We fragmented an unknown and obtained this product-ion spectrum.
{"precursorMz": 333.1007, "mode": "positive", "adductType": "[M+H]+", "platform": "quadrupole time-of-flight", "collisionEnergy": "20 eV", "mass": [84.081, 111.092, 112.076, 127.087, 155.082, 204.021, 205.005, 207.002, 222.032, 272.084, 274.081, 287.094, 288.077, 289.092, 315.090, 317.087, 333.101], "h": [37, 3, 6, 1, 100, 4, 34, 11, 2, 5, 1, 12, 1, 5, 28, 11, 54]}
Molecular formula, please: C17H17ClN2O3. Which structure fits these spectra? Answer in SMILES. O=C(NC1CCCCNC1=O)c1ccc(-c2ccccc2Cl)o1.
